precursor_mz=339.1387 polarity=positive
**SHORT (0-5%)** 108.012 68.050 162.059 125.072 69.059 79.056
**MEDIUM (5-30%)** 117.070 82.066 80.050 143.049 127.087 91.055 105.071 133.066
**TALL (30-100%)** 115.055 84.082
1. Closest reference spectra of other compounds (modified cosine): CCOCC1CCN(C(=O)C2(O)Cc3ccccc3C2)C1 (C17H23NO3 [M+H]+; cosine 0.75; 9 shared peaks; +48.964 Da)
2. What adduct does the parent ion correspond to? [M+H]+
3. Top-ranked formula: C16H22N2O4S
4. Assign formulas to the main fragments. 117.070 C9H9+; 115.055 C9H7+; 84.082 C5H10N+; 82.066 C5H8N+; 80.050 C5H6N+
5. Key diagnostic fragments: 91.055 = benzyl/tropylium
6. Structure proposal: CS(=O)(=O)N1CCC(CNC(=O)C2(O)Cc3ccccc3C2)C1
7. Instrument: Bruker timsTOF Pro 2
8. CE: 60 eV
9. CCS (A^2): 174.4
